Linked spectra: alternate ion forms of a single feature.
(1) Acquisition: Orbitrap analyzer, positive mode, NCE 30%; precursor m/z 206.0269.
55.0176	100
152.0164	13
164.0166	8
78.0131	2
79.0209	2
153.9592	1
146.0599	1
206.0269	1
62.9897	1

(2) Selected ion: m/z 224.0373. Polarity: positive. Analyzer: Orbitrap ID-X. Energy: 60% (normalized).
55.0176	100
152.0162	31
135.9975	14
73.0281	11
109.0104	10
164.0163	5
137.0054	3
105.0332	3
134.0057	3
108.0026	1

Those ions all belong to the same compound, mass 223.0302 from 206.0269 as [M+H-H2O]+, 223.0300 from 224.0373 as [M+H]+.
Question: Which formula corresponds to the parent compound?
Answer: C10H9NO3S
Question: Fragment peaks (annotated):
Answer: from the [M+H-H2O]+ precursor, 164.0166 C8H6NOS+, 152.0164 C7H6NOS+, 55.0176 C3H3O+
Question: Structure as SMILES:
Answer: O=C(O)CCn1sc2ccccc2c1=O
